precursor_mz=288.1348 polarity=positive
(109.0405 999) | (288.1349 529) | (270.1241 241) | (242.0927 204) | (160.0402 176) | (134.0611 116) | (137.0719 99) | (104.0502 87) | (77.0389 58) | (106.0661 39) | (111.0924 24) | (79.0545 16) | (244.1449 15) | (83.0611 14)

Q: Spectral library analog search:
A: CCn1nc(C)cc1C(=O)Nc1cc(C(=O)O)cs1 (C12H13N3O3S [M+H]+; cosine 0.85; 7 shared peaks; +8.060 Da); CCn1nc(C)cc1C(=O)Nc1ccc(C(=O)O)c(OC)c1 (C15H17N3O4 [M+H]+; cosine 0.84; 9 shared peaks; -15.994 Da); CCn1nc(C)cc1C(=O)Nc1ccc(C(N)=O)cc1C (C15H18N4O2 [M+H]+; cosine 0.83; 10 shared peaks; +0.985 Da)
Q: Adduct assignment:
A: [M+H]+
Q: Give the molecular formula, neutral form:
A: C15H17N3O3
Q: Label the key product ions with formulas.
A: 270.1241 C15H16N3O2+; 242.0927 C13H12N3O2+; 160.0402 C9H6NO2+; 134.0611 C8H8NO+; 109.0405 C5H5N2O+
Q: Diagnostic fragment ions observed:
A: 77.0389 = phenyl
Q: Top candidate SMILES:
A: CCn1nc(C)cc1C(=O)Nc1ccc(C)cc1C(=O)O
Q: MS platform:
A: Bruker timsTOF Pro 2
Q: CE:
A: stepped 20/40/60 eV
Q: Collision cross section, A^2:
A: 170.0
